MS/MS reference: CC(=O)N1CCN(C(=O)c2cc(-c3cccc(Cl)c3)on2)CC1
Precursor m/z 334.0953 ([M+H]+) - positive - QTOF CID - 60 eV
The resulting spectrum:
INTENSE [over 30%]: 111.000 [C6H4Cl+] / 138.995 / 142.053 [C9H6N2+] / 150.011 [C8H5ClN+] / 205.017 [C10H6ClN2O+] / 206.001 [C10H5ClNO2+].
CCS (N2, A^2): 182.3
